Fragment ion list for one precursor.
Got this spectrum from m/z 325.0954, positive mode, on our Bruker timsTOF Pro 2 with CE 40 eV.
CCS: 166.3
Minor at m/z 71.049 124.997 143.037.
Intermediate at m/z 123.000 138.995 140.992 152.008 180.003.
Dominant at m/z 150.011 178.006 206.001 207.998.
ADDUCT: [M+H]+
FORMULA: C15H17ClN2O4
SMILES: COCC(O)CN(C)C(=O)c1ncoc1-c1ccccc1Cl
